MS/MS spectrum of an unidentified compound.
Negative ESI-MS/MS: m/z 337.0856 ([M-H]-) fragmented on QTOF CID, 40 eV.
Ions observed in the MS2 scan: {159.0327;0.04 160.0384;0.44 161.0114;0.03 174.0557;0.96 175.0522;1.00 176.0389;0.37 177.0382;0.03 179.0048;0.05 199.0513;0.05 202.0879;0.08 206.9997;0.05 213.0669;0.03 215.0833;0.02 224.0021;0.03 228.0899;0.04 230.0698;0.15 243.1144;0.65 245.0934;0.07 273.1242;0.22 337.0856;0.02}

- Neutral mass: 338.0936
- Ion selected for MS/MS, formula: C15H17N2O5S-
- Annotation, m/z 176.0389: C6H10NO3S-
- Molecular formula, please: C15H18N2O5S
- Which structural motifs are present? imide, sulfonamide, benzene ring
- Name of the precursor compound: N-(2,2-dimethyloxolan-3-yl)-2-methyl-1,3-dioxo-2,3-dihydro-1H-isoindole-5-sulfonamide
- Structure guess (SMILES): CN1C(=O)c2ccc(S(=O)(=O)NC3CCOC3(C)C)cc2C1=O
